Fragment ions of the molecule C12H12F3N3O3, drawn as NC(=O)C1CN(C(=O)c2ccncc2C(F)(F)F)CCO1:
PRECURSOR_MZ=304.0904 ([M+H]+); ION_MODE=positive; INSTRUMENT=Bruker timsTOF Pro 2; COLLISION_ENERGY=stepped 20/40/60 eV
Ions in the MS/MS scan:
strong (>30%): 304.092 [C12H13F3N3O3+] 174.017 [C7H3F3NO+] 259.070 [C11H10F3N2O2+] 148.038 [C6H5F3N+] 146.022 [C6H3F3N+]
medium (5-30%): 239.064 284.085 [C12H12F2N3O3+] 147.031 [C8H5NO2+] 119.011
weak (<5%): 128.032 86.061 [C4H8NO+] 126.016 191.063
CCS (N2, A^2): 160.6
